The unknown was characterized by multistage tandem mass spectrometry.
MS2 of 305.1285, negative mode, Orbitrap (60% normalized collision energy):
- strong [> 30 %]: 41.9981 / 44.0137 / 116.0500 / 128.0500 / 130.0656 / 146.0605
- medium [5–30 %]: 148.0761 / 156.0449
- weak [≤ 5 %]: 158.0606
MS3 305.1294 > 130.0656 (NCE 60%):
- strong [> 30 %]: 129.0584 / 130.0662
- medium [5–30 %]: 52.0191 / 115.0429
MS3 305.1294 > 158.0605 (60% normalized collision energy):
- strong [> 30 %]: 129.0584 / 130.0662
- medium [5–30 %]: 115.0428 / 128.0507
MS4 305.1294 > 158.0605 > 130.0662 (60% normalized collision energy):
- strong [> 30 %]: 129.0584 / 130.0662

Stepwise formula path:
C19H17N2O2- -(C10H9NO2)-> C9H8N-
C19H17N2O2- -(C9H9NO)-> C10H8NO- -(CO)-> C9H8N-
What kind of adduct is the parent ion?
[M-H]-
What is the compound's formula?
C19H18N2O2
Write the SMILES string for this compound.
O=C(Cc1c[nH]c2ccccc12)NC1c2ccccc2CC1O
